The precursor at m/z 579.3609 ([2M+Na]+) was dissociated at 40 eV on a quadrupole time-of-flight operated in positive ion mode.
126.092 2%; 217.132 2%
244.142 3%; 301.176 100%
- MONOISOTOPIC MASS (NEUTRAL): 278.1855
- MolecularFormula: C13H22N6O
- how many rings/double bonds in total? 6
- Connectivity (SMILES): CC(=O)N(CC1CCCN1Cc1nnnn1C)C1CC1
- Identify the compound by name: N-cyclopropyl-N-({1-[(1-methyl-1H-1,2,3,4-tetrazol-5-yl)methyl]pyrrolidin-2-yl}methyl)acetamide
